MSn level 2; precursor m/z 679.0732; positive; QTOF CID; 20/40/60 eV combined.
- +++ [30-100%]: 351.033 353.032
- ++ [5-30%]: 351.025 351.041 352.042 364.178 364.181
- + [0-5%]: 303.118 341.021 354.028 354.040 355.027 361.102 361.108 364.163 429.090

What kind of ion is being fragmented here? [2M+Na]+
Q: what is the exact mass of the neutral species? 328.0423
Empirical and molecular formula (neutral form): C13H17BrN2O3
What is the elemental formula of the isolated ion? C26H34Br2N4NaO6+
